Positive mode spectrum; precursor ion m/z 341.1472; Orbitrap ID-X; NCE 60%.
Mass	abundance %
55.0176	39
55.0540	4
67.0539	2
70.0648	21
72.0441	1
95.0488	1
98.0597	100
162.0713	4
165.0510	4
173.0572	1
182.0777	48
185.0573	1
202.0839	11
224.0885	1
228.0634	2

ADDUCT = [M+H]+
FORMULA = C17H19F3N2O2
PRECURSOR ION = C17H20F3N2O2+
FRAGMENTS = 182.0777 C10H10F2N+, 98.0597 C5H8NO+, 55.0176 C3H3O+
SMILES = O=C1CCCC(CC(=O)N2CCc3cccc(C(F)(F)F)c3C2)N1
